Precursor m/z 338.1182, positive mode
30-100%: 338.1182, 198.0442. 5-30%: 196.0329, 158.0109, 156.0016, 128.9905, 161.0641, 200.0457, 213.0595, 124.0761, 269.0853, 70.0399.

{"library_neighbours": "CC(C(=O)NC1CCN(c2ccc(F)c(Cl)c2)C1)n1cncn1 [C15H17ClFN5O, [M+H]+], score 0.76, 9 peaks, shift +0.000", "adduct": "[M+H]+", "formula": "C15H17ClFN5O", "fragments": "269.0853 C13H15ClFN2O+; 213.0595 C10H11ClFN2+; 196.0329 C10H8ClFN+; 161.0641 C10H8FN+; 156.0016 C7H4ClFN+; 128.9905 C6H3ClF+; 124.0761 C7H10NO+; 70.0399 C2H4N3+", "smiles": "CC(C(=O)NC1CCN(c2ccc(Cl)c(F)c2)C1)n1cncn1", "instrument": "Bruker timsTOF Pro 2", "collision_energy": "stepped 20/40/60 eV", "ccs": "179.6"}
